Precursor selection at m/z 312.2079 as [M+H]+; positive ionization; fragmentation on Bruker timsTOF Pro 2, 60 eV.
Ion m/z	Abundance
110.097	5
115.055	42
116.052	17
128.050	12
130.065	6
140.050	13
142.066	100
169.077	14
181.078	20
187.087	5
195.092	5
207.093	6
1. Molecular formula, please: C19H25N3O
2. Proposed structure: OCc1cc2ccccc2nc1N1CCC(N2CCCC2)CC1
3. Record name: {2-[4-(pyrrolidin-1-yl)piperidin-1-yl]quinolin-3-yl}methanol
